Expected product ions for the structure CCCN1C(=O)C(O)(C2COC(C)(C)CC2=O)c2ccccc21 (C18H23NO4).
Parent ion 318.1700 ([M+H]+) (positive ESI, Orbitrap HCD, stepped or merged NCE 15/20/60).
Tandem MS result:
130.0652 325
143.0731 30
144.0809 35
158.0601 144
172.0395 29
172.1123 79
200.1071 999
